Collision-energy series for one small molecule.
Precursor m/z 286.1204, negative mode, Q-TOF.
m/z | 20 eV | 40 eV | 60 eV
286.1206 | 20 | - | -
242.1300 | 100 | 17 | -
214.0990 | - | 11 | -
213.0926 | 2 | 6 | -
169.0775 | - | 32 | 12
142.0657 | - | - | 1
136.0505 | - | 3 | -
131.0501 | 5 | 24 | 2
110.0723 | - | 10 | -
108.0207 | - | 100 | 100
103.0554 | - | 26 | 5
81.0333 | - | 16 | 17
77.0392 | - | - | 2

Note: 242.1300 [C14H16N3O-] is the top peak at low CE, replaced by 108.0207 [C4H2N3O-] once the energy is high.
{"adduct": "[M-H]-", "formula": "C15H17N3O3", "smiles": "CCn1cc(NC(=O)CCc2ccccc2C(=O)O)cn1", "name": "2-{2-[(1-ethyl-1H-pyrazol-4-yl)carbamoyl]ethyl}benzoic acid"}
